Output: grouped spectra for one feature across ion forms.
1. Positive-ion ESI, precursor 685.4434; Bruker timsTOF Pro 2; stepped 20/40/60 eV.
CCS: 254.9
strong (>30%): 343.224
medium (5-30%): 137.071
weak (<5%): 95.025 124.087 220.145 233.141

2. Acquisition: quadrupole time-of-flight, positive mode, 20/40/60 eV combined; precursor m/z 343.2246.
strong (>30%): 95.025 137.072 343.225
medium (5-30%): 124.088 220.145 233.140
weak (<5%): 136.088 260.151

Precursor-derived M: 342.2181 from 685.4434 as [2M+H]+, 342.2173 from 343.2246 as [M+H]+.
formula: C18H26N6O
fragments: from the [M+H]+ precursor, 233.140 C12H17N4O+; 220.145 C12H18N3O+; 137.072 C7H9N2O+; 124.088 C6H10N3+; 95.025 C4H3N2O+
smiles: Cc1ccc(N(C)C2CCN(C(=O)c3cnn(C(C)C)c3)CC2)nn1
name: N,6-dimethyl-N-{1-[1-(propan-2-yl)-1H-pyrazole-4-carbonyl]piperidin-4-yl}pyridazin-3-amine
